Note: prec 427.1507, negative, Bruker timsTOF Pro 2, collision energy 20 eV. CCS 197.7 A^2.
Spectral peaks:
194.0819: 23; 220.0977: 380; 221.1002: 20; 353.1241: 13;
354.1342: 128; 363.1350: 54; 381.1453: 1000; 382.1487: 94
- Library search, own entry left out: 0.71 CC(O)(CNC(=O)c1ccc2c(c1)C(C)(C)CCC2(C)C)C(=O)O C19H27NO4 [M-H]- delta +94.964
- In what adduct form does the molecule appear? [M+HCOO]-
- Identify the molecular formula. C21H22N2O5
- Assign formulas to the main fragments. 381.1453 C21H21N2O5-; 363.1350 C21H19N2O4-
- List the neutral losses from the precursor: CH2O2 (formic acid from the adduct) to 381.1453
- Structure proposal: COc1ccc(-c2cnc(COc3cccc(C(=O)NCC(C)O)c3)o2)cc1
